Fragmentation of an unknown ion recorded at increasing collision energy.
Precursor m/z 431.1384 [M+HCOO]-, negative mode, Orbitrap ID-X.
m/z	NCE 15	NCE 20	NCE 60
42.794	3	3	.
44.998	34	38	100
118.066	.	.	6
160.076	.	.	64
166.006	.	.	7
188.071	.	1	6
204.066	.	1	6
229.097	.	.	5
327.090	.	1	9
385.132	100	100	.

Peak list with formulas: 385.132 C21H22ClN2O3-, 160.076 C10H10NO-
Give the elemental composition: C21H23ClN2O3
Proposed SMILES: O=C1CCCc2cc(C(=O)N(CCCO)Cc3cccc(Cl)c3)ccc2N1
